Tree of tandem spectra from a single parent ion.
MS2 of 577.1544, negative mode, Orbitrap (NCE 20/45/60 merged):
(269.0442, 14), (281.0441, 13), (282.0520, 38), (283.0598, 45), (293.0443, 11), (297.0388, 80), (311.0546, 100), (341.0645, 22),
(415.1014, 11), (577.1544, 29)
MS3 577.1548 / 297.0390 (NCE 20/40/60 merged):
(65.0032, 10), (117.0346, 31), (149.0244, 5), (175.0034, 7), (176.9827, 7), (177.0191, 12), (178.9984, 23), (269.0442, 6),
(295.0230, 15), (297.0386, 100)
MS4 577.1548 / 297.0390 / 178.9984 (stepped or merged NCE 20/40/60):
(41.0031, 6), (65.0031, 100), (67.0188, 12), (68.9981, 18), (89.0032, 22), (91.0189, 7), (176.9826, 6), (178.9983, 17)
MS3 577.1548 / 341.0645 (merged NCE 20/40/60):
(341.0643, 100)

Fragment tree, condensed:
C27H29O14-, minus C11H20O8 gives C16H9O6-
C27H29O14-, minus C9H16O7 gives C18H13O7-
Adduct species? [M-H]-. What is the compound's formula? C27H30O14. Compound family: Phenylpropanoids and polyketides > Flavonoids > Flavonoid glycosides. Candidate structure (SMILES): CC1OC(Oc2cc(O)c3c(=O)cc(-c4ccc(O)cc4)oc3c2C2OC(CO)C(O)C(O)C2O)C(O)C(O)C1O.
